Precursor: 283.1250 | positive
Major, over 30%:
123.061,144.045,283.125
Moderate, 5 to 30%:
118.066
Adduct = [M+H]+
Formula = C17H15FN2O
Fragments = 144.045 C9H6NO+, 123.061 C8H8F+, 118.066 C8H8N+
Smiles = Cc1cc(CNC(=O)c2ccc3cc[nH]c3c2)ccc1F
Instrument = Bruker timsTOF Pro 2
Collision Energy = 20 eV
Ccs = 170.3
